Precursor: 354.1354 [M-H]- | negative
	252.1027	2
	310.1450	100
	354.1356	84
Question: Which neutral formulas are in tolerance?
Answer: C13H27ClN3O4P (-0.3 ppm), C20H21NO5 (+2.0 ppm), C9H23ClN9O2P (+7.3 ppm), C14H26ClNO7 (+8.2 ppm), C16H22F5NS (+9.5 ppm); 63 CHNOPSFCl formulas within 10 ppm
Question: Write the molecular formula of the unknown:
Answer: C20H21NO5
Question: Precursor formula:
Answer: C20H20NO5-
Question: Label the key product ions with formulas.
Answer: 310.1450 C19H20NO3-
Question: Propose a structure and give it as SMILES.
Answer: O=C(O)CC1COCCN1C(=O)c1ccc(COc2ccccc2)cc1
Question: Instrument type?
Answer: Bruker timsTOF Pro 2
Question: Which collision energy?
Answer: 20 eV
Question: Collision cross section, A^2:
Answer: 184.4
